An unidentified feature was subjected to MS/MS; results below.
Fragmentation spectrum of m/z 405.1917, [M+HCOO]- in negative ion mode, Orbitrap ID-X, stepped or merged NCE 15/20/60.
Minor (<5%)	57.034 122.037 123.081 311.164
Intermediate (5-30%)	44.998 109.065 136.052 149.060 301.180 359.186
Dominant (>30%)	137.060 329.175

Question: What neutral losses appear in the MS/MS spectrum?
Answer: CH2O2 (formic acid from the adduct) to 359.186
Question: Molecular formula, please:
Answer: C21H28O5
Question: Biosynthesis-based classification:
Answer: Terpenoids / Steroids
Question: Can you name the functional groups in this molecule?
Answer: ketone, alcohol, steroid-type tetracycle
Question: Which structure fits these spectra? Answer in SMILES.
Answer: CC12CC(=O)C3C(CCC4=CC(=O)CCC43C)C1CCC2(O)C(=O)CO
Question: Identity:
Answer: cortisone
